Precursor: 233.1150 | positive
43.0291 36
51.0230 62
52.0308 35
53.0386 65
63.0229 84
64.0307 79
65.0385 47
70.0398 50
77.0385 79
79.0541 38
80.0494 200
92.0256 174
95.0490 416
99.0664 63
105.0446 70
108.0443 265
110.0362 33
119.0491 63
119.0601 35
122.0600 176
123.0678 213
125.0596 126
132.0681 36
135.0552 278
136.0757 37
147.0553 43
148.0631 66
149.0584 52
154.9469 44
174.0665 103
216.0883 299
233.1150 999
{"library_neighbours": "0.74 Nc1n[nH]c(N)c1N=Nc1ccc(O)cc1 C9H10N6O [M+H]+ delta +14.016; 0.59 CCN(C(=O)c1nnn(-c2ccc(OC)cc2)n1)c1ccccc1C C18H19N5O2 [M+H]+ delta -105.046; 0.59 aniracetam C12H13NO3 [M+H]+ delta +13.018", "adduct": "[M+H]+", "candidate_formulas": "C12H15F3O (+1.0 ppm), C10H12N6O (+2.0 ppm), C10H20N2S2 (+4.0 ppm); 5 CHNOPSFCl formulas within 5 ppm", "formula": "C10H12N6O", "precursor_ion": "C10H13N6O+", "fragments": "216.0883 C10H10N5O+, 135.0552 C7H7N2O+, 95.0490 C6H7O+", "rdbe": "8", "groups": "methoxy; benzene ring; pyrazole", "smiles": "COc1ccc(N=Nc2c(N)n[nH]c2N)cc1", "instrument": "Orbitrap ID-X, MSn scans merged into one pseudo-MS2", "collision_energy": "NCE 20/30/40/60 merged"}
